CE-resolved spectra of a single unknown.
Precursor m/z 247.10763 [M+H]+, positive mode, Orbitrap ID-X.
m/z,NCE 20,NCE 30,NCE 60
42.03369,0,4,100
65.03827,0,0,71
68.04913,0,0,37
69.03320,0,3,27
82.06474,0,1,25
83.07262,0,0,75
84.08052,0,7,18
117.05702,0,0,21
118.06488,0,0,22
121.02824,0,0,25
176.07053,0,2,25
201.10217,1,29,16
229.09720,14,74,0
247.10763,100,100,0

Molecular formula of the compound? C13H14N2O3. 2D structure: COc1ccc(C(=O)O)cc1-n1nc(C)cc1C.
